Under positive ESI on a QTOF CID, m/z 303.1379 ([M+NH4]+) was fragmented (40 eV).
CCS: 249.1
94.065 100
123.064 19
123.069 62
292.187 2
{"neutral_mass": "285.1035", "candidate_formulas": "C13H19NO4S (+2.1 ppm), C16H16ClN3 (+2.8 ppm), C13H16FNO5 (+9.9 ppm); 27 CHNOPSFCl formulas within 10 ppm", "formula": "C13H19NO4S", "fragments": "123.069 C7H9NO+; 94.065 C6H8N+", "smiles": "COc1cccc(NS(=O)(=O)CC2CCCCO2)c1"}
